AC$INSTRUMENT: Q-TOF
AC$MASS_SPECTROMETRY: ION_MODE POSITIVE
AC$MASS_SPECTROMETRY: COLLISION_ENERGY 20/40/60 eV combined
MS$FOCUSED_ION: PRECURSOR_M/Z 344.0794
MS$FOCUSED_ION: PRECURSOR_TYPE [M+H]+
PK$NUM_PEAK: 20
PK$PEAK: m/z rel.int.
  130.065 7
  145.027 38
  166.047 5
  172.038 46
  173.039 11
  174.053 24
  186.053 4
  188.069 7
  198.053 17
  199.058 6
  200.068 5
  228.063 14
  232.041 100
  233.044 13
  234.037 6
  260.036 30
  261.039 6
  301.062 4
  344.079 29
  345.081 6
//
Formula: C13H12F3N5OS
Smiles: Cn1nnnc1SC1CCN(c2ccc(C(F)(F)F)cc2)C1=O
